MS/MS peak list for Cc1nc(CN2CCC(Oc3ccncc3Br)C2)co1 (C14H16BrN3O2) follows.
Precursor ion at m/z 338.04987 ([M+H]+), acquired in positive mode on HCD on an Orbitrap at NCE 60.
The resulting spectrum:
68.04909:999[C4H6N+] 70.06476:154[C4H8N+] 96.04398:304[C5H6NO+] 114.05456:25 165.10194:37[C9H13N2O+]
